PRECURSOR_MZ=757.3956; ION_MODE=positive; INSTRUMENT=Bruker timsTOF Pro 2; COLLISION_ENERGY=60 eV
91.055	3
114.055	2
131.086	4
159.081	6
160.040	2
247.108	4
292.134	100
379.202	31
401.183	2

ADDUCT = [2M+H]+
FORMULA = C23H26N2O3
DIAGNOSTIC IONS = 91.055 = benzyl/tropylium
SMILES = Cc1c(NC(=O)C2(Cc3ccccc3)CC2)cccc1C(=O)N1CCOCC1
